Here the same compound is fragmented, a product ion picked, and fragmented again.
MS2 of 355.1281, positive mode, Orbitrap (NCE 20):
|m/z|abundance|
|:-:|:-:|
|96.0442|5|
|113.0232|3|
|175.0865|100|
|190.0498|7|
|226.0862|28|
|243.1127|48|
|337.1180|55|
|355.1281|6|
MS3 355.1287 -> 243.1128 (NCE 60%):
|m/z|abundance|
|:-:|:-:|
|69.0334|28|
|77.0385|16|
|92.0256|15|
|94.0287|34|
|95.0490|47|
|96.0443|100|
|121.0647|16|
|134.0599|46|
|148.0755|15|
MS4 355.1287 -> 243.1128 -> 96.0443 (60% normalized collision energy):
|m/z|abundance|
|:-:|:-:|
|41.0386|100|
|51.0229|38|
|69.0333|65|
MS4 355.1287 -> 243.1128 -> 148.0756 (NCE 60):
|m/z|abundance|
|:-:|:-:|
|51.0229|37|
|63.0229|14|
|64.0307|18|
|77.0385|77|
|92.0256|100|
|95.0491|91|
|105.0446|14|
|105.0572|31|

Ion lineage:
C19H19N2O5+ -(C5H4O3)-> C14H15N2O2+ -(C9H9NO)-> C5H6NO+
C19H19N2O5+ -(C5H4O3)-> C14H15N2O2+ -(C5H5NO)-> C9H10NO+
Q: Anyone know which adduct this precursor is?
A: [M+H]+
Q: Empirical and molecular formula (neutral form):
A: C19H18N2O5
Q: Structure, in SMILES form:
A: COc1ccc(C2=NN(C(=O)C3CC3C(=O)O)C(c3ccco3)C2)cc1
